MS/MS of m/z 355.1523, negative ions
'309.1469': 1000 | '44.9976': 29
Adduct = [M+HCOO]-
Formula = C16H18N6O
Smiles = Cc1ccc(=O)n(CC2CN(c3ncnc4cc(C)[nH]c34)C2)n1
Instrument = Orbitrap ID-X
Collision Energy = NCE 15%
